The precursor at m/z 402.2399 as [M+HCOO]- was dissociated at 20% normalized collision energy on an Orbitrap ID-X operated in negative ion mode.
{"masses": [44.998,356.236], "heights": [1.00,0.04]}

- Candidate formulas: C21H31N3O2 (+0.2 ppm), C19H36NO3P (-4.4 ppm), C11H32FN9OS (-4.9 ppm); 14 CHNOPSFCl formulas within 5 ppm
- Neutral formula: C21H31N3O2
- In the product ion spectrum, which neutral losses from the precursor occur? CH2O2 (formic acid from the adduct) to 356.236
- Which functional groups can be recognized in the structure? amide, pyridine
- SMILES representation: O=C(CC1CCCCC1)NC1CCC(C(=O)NCc2ccccn2)CC1
